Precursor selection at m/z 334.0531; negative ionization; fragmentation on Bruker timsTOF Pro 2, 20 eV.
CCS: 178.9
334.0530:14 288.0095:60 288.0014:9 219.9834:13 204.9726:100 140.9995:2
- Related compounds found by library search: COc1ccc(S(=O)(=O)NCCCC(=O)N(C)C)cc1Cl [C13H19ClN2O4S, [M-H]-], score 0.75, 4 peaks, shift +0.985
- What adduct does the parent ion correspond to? [M-H]-
- Empirical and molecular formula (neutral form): C13H18ClNO5S
- Molecular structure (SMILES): c1cc(S(=O)(=O)NCCCC(=O)OCC)cc(Cl)c1OC
